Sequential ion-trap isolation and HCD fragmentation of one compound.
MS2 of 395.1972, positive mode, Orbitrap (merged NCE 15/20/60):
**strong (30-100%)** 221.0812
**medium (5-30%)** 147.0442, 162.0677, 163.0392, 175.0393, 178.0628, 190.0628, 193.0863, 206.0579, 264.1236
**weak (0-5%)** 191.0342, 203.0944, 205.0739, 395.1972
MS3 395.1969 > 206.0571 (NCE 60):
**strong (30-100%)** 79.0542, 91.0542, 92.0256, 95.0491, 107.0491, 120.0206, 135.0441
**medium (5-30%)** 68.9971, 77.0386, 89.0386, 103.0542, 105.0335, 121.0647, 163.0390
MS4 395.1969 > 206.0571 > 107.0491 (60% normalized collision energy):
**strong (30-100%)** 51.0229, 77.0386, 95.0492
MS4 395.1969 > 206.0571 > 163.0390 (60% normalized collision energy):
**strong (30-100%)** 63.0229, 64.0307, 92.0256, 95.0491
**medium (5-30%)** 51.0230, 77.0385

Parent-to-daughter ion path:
C23H27N2O4+ -(C12H17N2)-> C11H10O4+ -(C4H3O3)-> C7H7O+
C23H27N2O4+ -(C12H17N2)-> C11H10O4+ -(C2H3O)-> C9H7O3+
What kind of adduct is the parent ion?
[M+H]+
Which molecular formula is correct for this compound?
C23H26N2O4
Which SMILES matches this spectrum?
COc1cc(C=CC(=O)NCCn2c(C)cc3ccccc32)cc(OC)c1OC
Record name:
TG4-155
